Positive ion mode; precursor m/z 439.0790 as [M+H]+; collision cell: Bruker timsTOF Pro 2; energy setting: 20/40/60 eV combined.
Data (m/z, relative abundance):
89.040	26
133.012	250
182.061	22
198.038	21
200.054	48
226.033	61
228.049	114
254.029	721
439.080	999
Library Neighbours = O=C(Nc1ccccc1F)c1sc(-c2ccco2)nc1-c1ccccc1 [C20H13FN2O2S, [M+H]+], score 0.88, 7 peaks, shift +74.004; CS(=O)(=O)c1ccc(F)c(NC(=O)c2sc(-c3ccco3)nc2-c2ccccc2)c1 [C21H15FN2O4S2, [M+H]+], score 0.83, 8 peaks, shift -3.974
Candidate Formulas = C19H11FN6O6 (-1.6 ppm), C22H18N2O4S2 (+2.1 ppm), C23H14F3N2O2P (-6.3 ppm), C33H10O2 (+8.3 ppm); 350 CHNOPSFCl formulas within 10 ppm
Formula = C22H18N2O4S2
Groups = amide; sulfone; benzene ring; furan; thiazole
Smiles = Cc1ccc(S(C)(=O)=O)cc1NC(=O)c1sc(-c2ccco2)nc1-c1ccccc1
